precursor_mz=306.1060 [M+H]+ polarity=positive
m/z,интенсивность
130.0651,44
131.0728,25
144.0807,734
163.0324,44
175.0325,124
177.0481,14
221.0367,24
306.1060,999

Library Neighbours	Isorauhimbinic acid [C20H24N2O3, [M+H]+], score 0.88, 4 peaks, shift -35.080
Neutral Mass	305.0987
Formula	C18H15N3S
Fragments	175.0325 C9H7N2S+, 163.0324 C8H7N2S+, 144.0807 C10H10N+, 130.0651 C9H8N+
Groups	benzene ring, indole
Smiles	Cc1cc2ccccc2n1Cc1nnc(-c2ccccc2)s1
Instrument	Orbitrap ID-X
Collision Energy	20% (normalized)
